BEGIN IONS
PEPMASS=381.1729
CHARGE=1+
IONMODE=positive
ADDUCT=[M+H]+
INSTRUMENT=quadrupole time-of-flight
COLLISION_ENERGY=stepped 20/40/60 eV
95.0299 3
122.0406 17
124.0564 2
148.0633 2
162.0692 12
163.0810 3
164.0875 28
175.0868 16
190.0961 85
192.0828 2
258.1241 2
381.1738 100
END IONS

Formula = C21H21FN4O2
Fragments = 164.0875 C10H11FN+, 163.0810 C10H10FN+, 122.0406 C7H5FN+
Rdbe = 13
Smiles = Cc1cc(=O)c(-c2noc(C3CCN(c4ccccc4F)C3)n2)c2n1CCC2
